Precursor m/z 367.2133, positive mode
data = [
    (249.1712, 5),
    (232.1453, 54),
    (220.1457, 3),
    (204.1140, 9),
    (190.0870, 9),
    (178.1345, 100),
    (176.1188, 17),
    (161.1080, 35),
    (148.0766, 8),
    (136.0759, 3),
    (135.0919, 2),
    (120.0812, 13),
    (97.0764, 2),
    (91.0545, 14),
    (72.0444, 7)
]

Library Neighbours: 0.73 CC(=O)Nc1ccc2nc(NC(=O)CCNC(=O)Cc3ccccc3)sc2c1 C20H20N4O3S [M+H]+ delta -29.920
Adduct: [M+H]+
Candidate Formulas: C21H26N4O2 (+1.2 ppm), C16H29F3N4S (-1.3 ppm), C15H32Cl2N6 (-1.4 ppm), C13H30N6O4S (+3.0 ppm); 42 CHNOPSFCl formulas within 10 ppm
Formula: C21H26N4O2
Fragments: 232.1453 C13H18N3O+, 178.1345 C10H16N3+, 161.1080 C10H13N2+
Diagnostic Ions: 91.0545 = benzyl/tropylium
Smiles: Cc1ccnc(C2CCN(C(=O)CCNC(=O)Cc3ccccc3)CC2)n1
Instrument: Bruker timsTOF Pro 2
Collision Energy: 40 eV
Ccs: 181.2
